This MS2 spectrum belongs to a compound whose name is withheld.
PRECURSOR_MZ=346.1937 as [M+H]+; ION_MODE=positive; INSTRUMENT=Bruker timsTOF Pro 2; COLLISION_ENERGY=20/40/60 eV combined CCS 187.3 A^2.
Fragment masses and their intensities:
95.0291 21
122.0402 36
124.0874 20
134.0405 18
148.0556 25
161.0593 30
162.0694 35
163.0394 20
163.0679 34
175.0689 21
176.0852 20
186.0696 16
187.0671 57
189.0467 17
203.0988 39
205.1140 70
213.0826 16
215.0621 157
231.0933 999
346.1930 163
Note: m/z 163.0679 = C9H8FN2+. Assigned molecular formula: C19H24FN3O2. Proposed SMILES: CC(C)c1c(C(=O)NCC2CCCOC2)cnn1-c1ccc(F)cc1.
